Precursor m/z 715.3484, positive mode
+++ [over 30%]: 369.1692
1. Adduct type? [2M+Na]+
2. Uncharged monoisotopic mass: 346.1794
3. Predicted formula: C21H22N4O
4. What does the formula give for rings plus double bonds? 13
5. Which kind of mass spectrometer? Bruker timsTOF Pro 2
6. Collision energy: 60 eV
7. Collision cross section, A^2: 277.8
